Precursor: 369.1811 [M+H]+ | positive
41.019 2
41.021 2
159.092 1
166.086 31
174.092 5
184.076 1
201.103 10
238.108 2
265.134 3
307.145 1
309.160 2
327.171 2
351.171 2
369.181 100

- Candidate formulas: C21H24N2O4 (+0.6 ppm), C14H30ClN4O3P (-1.6 ppm), C15H25N6O3P (+3.4 ppm); 33 CHNOPSFCl formulas within 5 ppm
- Top-ranked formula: C21H24N2O4
- Main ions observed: 265.134 C17H17N2O+; 201.103 C12H13N2O+; 174.092 C11H12NO+; 166.086 C9H12NO2+
- RDBE: 11
- Canonical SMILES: CC=C1CN2C3Cc4c([nH]c5ccccc45)C2(O)CC1C3(CO)C(=O)OC
- Compound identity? 19Z-16-epi-Voacarpine
- MS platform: Orbitrap ID-X
- Which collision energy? NCE 20%
